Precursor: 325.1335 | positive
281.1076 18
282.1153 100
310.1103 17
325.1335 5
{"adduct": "[M+H]+", "neutral_mass": "324.1263", "formula": "C22H16N2O", "neutral_losses": "CH3 (a methyl radical) to 310.1103", "rdbe": "16", "smiles": "COc1ccc2[nH]c3c(-c4cccc5ccccc45)nccc3c2c1", "instrument": "Orbitrap ID-X", "collision_energy": "NCE 60"}
